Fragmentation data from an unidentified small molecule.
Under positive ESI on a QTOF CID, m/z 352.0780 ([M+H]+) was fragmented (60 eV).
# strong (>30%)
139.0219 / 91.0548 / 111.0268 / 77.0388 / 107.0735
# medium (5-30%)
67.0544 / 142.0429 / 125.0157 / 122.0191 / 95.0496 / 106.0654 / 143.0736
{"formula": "C17H18ClNO3S", "smiles": "Cc1ccc(S(=O)(=O)CCC(=O)Nc2cccc(Cl)c2C)cc1"}
